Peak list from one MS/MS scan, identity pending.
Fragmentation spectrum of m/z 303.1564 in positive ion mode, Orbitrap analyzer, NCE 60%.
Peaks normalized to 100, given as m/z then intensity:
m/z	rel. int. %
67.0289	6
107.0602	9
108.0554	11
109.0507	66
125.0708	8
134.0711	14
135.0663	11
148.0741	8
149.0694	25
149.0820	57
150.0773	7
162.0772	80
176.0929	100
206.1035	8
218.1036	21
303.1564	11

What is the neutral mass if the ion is [M+H]+? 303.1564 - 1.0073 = 302.1491 Da.
Candidates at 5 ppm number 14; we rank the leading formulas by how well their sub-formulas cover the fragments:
C14H18N6O2 0.0 ppm, 100%
C9H19ClN10 +2.8 ppm, 57%
C11H19FN6O3 -3.8 ppm, 52%
C13H22N2O6 +4.4 ppm, 5%
m/z 125.0708 cannot arise from C9H19ClN10, but from C14H18N6O2 it is readily C6H9N2O+.
Result: C14H18N6O2 explains the most MS/MS signal at 0.0 ppm, RDBE 9.
Fragment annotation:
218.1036 C10H12N5O+, loss of C4H7NO
176.0929 C8H10N5+, loss of C6H9NO2
162.0772 C7H8N5+, loss of C7H11NO2
149.0694 C6H7N5+, loss of C8H12NO2
135.0663 C6H7N4+, loss of C8H12N2O2
Compound: N-cyclopropyl-4-{5-methyl-[1,2,4]triazolo[1,5-a]pyrimidin-7-yl}morpholine-2-carboxamide. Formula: C14H18N6O2. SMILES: Cc1cc(N2CCOC(C(=O)NC3CC3)C2)n2ncnc2n1.
